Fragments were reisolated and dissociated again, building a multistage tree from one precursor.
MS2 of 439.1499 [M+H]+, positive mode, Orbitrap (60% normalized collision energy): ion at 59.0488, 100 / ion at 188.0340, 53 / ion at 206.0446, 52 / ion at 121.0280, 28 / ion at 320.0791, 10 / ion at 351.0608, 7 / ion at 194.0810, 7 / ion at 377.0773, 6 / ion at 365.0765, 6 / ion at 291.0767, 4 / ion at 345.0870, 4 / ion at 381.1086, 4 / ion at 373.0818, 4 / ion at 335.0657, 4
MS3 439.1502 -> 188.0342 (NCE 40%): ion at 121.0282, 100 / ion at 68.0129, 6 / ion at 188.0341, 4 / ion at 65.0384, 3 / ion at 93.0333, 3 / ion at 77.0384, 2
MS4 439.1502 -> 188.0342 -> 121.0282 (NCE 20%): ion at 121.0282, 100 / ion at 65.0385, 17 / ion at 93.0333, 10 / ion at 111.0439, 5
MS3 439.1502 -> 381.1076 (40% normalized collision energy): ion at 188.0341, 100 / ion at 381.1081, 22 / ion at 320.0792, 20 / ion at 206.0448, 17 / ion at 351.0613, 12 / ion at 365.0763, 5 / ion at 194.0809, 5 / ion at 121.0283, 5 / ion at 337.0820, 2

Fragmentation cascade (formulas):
C23H23N2O7+ -(C3H6O)-> C20H17N2O6+
formula	C23H22N2O7
smiles	c12ccccc1c(=O)c1c(=O)n(CCOC)c(-c3cc(OC)c(OC)c(OC)c3)nc1o2
